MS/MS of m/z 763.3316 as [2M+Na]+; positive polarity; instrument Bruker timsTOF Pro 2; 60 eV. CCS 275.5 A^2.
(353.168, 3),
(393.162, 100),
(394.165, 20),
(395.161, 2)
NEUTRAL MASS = 370.1715
FORMULA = C21H26N2O2S
SMILES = C(C(=O)Nc1sc2c(c1C#N)CCCC2)C12CC3CC(CC(O)(C3)C1)C2
